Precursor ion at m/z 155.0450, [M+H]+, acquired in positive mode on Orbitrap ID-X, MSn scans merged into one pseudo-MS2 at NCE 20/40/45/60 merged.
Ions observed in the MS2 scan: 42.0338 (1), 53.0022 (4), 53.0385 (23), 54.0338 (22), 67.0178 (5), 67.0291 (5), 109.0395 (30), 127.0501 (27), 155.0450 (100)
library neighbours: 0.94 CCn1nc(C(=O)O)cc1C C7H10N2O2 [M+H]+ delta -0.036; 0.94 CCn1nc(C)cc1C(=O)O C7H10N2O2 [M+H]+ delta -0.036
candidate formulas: C4H8F2N2S (+0.6 ppm), C6H6N2O3 (-0.8 ppm)
formula: C6H6N2O3
precursor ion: C6H7N2O3+
fragments: 127.0501 C5H7N2O2+, 109.0395 C5H5N2O+, 67.0291 C3H3N2+
smiles: Cc1cc(=O)c(C(=O)O)n[nH]1
